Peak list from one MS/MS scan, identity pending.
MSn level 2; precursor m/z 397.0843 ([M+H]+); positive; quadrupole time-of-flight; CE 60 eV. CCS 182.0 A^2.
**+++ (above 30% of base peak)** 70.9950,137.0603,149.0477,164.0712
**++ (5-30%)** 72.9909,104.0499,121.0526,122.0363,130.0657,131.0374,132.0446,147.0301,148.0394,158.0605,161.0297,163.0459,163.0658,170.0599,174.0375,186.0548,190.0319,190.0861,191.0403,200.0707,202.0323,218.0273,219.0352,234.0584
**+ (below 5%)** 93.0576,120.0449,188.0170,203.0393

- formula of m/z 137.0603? C8H9O2+
- Identify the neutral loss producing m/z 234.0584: C6H4F3NO
- Neutral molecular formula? C18H15F3N2O3S
- Top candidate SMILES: COc1cccc(-c2nc(Cn3cccc(C(F)(F)F)c3=O)cs2)c1OC
